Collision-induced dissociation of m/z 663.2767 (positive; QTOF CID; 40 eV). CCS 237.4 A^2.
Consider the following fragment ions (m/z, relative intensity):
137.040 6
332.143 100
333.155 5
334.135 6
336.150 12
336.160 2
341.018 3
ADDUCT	[2M+H]+
NEUTRAL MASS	331.1354
FORMULA	C17H21N3O2S
NAME	3-(4,6-dimethyl-2-oxo-1,2-dihydropyrimidin-5-yl)-N-{[4-(methylsulfanyl)phenyl]methyl}propanamide
SMILES	C(CC(=O)NCc1ccc(SC)cc1)c1c(C)nc(=O)[nH]c1C
